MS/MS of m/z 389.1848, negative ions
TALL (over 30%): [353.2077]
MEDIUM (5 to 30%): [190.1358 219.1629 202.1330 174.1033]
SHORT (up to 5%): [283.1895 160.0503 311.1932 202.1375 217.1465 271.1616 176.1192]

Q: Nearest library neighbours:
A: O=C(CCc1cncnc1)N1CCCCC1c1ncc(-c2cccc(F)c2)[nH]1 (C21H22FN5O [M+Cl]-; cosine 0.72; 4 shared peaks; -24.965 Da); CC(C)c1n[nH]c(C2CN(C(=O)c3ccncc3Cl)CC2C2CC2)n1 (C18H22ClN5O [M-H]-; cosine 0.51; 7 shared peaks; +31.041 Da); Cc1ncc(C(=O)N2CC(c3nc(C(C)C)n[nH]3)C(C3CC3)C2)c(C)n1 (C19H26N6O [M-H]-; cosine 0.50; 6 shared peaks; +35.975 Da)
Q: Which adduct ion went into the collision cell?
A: [M+Cl]-
Q: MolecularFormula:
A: C19H26N6O
Q: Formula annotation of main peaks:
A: 353.2077 C19H25N6O-, 202.1330 C12H16N3-, 190.1358 C11H16N3-, 174.1033 C10H12N3-, 160.0503 C8H6N3O-
Q: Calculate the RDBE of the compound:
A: 10
Q: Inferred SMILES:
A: c1ncnc(CC)c1C(=O)N1CC(c2nc(C(C)C)n[nH]2)C(C2CC2)C1
Q: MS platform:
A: Bruker timsTOF Pro 2
Q: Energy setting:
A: 40 eV
Q: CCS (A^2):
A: 282.0
